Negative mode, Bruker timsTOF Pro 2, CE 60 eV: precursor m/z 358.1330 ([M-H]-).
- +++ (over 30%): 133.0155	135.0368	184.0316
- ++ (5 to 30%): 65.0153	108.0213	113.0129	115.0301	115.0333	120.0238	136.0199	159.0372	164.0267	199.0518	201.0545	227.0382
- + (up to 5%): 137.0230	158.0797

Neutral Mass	359.1394
Candidate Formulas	C17H18FN5O3 (+2.5 ppm), C14H28ClFNO4P (-7.2 ppm), C15H18ClN9 (+8.1 ppm); 66 CHNOPSFCl formulas within 10 ppm
Formula	C17H18FN5O3
Smiles	COCC1CN(C(=O)Nc2ccn(-c3cccc(F)c3C#N)n2)CCO1
